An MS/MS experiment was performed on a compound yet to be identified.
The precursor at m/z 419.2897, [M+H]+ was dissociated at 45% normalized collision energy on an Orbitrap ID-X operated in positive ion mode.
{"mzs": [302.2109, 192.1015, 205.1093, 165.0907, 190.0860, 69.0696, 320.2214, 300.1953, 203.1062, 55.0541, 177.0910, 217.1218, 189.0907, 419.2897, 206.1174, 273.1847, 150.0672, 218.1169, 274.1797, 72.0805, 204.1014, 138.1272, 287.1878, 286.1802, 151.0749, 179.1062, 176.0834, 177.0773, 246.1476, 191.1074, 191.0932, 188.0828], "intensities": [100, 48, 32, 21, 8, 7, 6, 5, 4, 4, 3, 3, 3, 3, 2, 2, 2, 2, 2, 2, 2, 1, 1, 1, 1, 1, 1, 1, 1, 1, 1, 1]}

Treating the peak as [M+H]+ leaves a neutral of 419.2897 - 1.0073 = 418.2824 Da.
Accurate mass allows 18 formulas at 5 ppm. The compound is C24H38N2O4 (-1.8 ppm, 7 rings plus double bonds).
Diagnostic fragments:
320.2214 C19H30NO3+, loss of C5H9NO
302.2109 C19H28NO2+, loss of C5H11NO2
300.1953 C19H26NO2+, loss of C5H13NO2
205.1093 C12H15NO2+, loss of C12H24NO2
203.1062 C13H15O2+, loss of C11H24N2O2
192.1015 C11H14NO2+, loss of C13H25NO2
190.0860 C11H12NO2+, loss of C13H27NO2
165.0907 C10H13O2+, loss of C14H26N2O2
69.0696 C5H9+, loss of C19H30N2O4
Q: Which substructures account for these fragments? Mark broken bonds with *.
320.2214 *OC1CC2c3cc(OC)c(OC)cc3CCN2CC1CC(C)C
302.2109 *C1CC2c3cc(OC)c(OC)cc3CCN2CC1CC(C)C
300.1953 *C1CC2c3cc(OC)c(OC)cc3CCN2CC1CC(C)C
192.1015 *C1c2cc(OC)c(OC)cc2CCN1*
Based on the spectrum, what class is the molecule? Organic acids and derivatives > Carboxylic acids and derivatives
So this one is Valbenazine, C24H38N2O4, with SMILES COc1cc2c(cc1OC)C1CC(OC(=O)C(N)C(C)C)C(CC(C)C)CN1CC2.
